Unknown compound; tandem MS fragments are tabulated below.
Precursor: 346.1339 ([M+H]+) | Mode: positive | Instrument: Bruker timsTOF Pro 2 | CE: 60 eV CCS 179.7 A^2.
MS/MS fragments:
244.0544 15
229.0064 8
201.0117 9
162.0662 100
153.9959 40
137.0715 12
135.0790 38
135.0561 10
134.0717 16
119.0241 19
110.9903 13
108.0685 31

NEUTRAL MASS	345.1259
PRECURSOR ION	C16H20N5O2S+
FRAGMENTS	162.0662 C8H8N3O+; 153.9959 C6H4NO2S+; 108.0685 C6H8N2+
FORMULA	C16H19N5O2S
RDBE	10
GROUPS	amide, tertiary amine, aniline nitrogen, pyridine, piperazine, thiophene
NAME	N2-[6-(4-methylpiperazin-1-yl)pyridin-3-yl]thiophene-2,4-dicarboxamide
SMILES	CN1CCN(c2ccc(NC(=O)c3cc(C(N)=O)cs3)cn2)CC1
